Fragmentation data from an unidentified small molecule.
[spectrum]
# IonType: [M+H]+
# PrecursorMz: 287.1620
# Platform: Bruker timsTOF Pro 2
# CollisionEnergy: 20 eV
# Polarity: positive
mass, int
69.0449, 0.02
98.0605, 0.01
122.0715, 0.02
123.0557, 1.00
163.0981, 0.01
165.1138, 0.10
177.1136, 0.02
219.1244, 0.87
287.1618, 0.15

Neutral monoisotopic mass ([M+H]+): 287.1620 - 1.0073 = 286.1547 Da
Within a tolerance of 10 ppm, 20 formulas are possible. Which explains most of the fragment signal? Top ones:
C14H18N6O +1.8 ppm, 100%
C11H19FN6O2 -2.2 ppm, 58%
C12H23N4O2P -4.0 ppm, 58%
C13H22N2O5 +6.5 ppm, 100%
C14H18N6O and C13H22N2O5 explain the fragments about equally well. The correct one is C14H18N6O (+1.8 ppm, RDBE 9).
Taking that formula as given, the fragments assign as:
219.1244 C11H15N4O+, loss of C3H4N2
165.1138 C8H13N4+, loss of C6H6N2O
123.0557 C6H7N2O+, loss of C8H12N4
Matched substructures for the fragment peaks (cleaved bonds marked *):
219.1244 *CCC(=O)N1CCN(c2ncccn2)CC1
165.1138 *N1CCN(c2ncccn2)CC1
123.0557 *C(=O)CCn1cccn1
Formula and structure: C14H18N6O; O=C(CCn1cccn1)N1CCN(c2ncccn2)CC1
